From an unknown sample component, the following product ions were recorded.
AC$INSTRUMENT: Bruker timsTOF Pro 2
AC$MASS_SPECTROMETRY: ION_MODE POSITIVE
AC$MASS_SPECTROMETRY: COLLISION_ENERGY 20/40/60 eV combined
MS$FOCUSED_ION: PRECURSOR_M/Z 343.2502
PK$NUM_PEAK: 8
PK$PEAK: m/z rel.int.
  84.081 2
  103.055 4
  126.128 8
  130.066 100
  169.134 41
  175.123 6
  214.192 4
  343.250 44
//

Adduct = [M+H]+
Formula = C20H30N4O
Smiles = CCCN1CCC(NC(=O)N(CC)Cc2ccc3[nH]ccc3c2)CC1
